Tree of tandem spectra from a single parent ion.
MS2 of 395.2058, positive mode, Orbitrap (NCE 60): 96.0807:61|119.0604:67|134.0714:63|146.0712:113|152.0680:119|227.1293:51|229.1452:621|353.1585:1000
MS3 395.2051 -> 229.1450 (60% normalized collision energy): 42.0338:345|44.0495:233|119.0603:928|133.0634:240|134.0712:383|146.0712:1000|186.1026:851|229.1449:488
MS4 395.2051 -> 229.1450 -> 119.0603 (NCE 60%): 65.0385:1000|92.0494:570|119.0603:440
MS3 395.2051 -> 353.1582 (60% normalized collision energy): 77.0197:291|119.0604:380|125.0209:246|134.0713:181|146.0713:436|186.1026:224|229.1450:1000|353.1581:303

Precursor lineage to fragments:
C20H26F3N4O+ -(C7H9F3O)-> C13H17N4+ -(C6H10N2)-> C7H7N2+
C20H26F3N4O+ -(C3H6)-> C17H20F3N4O+
Q: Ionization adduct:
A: [M+H]+
Q: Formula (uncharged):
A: C20H25F3N4O
Q: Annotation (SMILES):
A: CC(C)n1c(N2CC3CN(C(=O)CCC(F)(F)F)CC3C2)nc2ccccc21
